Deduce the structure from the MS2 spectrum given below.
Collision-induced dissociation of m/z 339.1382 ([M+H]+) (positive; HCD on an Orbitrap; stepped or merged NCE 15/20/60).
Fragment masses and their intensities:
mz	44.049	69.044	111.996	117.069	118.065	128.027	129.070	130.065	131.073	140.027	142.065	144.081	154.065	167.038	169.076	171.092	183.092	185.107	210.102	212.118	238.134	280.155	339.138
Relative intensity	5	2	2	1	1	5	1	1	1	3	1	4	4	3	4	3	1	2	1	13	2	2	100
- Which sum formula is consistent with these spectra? C17H18N6S
- 2D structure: Cc1ccccc1-c1ccc(N2CCN(c3cnsn3)CC2)nn1
